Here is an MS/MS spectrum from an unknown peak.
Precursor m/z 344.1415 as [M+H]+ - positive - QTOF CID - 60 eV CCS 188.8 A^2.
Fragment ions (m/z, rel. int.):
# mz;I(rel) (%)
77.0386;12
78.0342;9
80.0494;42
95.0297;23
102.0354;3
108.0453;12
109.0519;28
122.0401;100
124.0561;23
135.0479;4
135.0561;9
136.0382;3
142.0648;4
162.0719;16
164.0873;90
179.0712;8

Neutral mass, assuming [M+H]+: 344.1415 - 1.0073 = 343.1342 Da.
10 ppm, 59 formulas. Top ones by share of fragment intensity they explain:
C15H19F2N3O4 -0.4 ppm, 100%
C11H18FN9OS +0.9 ppm, 100%
C16H23FNO4P -1.9 ppm, 100%
C18H18FN3O3 +2.9 ppm, 100%
The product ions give C18H18FN3O3 and C15H19F2N3O4 the same support; formula: C18H18FN3O3 (+2.9 ppm, RDBE 11).
Working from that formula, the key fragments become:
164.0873 C10H11FN+, loss of C8H8N2O3
122.0401 C7H5FN+, loss of C11H14N2O3
109.0519 C6H7NO+, loss of C12H12FN2O2
95.0297 C6H4F+, loss of C12H15N3O3
80.0494 C5H6N+, loss of C13H13FN2O3
Portions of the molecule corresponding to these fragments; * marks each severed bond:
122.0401 *CN(*)c1ccccc1F
109.0519 *c1ccn(C)c(=O)c1
95.0297 *c1ccccc1F
Hence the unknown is Cn1ccc(C(=O)NC2CCCN(c3ccccc3F)C2=O)cc1=O, corresponding to C18H18FN3O3.
